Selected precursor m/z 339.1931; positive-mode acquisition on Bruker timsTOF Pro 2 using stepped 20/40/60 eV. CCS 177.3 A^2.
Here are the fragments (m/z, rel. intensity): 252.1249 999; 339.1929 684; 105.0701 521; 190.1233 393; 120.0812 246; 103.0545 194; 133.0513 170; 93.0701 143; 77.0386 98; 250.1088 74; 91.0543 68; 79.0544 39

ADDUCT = [M+H]+
FORMULA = C18H22N6O
GROUPS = alcohol; tertiary amine; aniline nitrogen; benzene ring; pyrrolidine; pyrazole; pyrimidine
NAME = 1-({2-[({1-methyl-1H-pyrazolo[3,4-d]pyrimidin-4-yl}amino)methyl]phenyl}methyl)pyrrolidin-3-ol
SMILES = Cn1ncc2c(NCc3ccccc3CN3CCC(O)C3)ncnc21
